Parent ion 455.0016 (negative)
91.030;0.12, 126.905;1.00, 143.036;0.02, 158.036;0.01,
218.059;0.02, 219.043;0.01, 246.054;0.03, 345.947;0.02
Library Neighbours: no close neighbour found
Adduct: [M-H]-
Neutral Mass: 456.0095
Formula: C16H14FIN4O3
Precursor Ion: C16H13FIN4O3-
Fragments: 126.905 I-
Diagnostic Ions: 126.905 = iodide
Class: Organoheterocyclic compounds > Imidazopyridines
Groups: amide, alcohol, aniline nitrogen, benzene ring, pyridine, imidazole, aryl fluoride
Smiles: c1cc(I)cc(F)c1Nc1c(C(=O)NOCCO)ccc2cncn12
Instrument: Orbitrap ID-X
Collision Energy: NCE 60%
